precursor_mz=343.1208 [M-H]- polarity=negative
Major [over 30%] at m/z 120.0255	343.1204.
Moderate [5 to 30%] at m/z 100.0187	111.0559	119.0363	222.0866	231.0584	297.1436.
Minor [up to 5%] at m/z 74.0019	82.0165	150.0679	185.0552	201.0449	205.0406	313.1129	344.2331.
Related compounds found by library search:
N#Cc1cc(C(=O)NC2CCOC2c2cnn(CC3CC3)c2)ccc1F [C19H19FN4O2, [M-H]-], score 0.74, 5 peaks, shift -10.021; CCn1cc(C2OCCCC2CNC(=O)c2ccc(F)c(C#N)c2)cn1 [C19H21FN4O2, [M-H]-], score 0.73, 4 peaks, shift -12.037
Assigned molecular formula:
C17H17FN4O3
Predicted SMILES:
CCn1cc(OC2COCC2NC(=O)c2ccc(F)c(C#N)c2)cn1
Instrument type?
Bruker timsTOF Pro 2
Energy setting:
20/40/60 eV combined
Collision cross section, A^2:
183.4
